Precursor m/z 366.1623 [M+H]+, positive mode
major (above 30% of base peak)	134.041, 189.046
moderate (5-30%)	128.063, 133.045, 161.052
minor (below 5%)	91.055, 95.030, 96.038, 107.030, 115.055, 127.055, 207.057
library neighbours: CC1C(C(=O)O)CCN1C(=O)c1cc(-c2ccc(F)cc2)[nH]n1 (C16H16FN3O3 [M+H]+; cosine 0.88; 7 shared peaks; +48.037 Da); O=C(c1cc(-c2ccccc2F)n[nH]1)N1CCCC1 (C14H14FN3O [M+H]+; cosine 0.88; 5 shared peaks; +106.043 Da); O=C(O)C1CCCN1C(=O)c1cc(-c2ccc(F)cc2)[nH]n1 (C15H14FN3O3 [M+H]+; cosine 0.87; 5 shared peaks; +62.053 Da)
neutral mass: 365.1540
candidate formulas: C21H20FN3O2 (+2.9 ppm), C19H28NO2PS (-7.7 ppm), C26H20FN (-8.1 ppm), C14H25F2N5S2 (+8.4 ppm); 68 CHNOPSFCl formulas within 10 ppm
formula: C21H20FN3O2
fragments: 189.046 C10H6FN2O+; 161.052 C9H6FN2+
rdbe: 13
name: 5-(4-fluorophenyl)-N-{[(2R,3S)-2-phenyloxolan-3-yl]methyl}-1H-pyrazole-3-carboxamide
smiles: O=C(NCC1CCOC1c1ccccc1)c1cc(-c2ccc(F)cc2)[nH]n1
instrument: Bruker timsTOF Pro 2
collision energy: 60 eV
ccs: 193.8
